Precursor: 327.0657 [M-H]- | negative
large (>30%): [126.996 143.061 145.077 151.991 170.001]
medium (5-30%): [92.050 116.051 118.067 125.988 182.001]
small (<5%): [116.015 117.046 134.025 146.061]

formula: C16H13ClN4O2
fragments: 170.001 C7H5ClNO2-, 151.991 C7H3ClNO-, 143.061 C9H7N2-, 126.996 C6H4ClO-, 92.050 C6H6N-
smiles: O=C(NCc1cn(-c2ccccc2)nn1)c1ccc(O)c(Cl)c1
instrument: Bruker timsTOF Pro 2
collision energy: 40 eV
ccs: 184.3
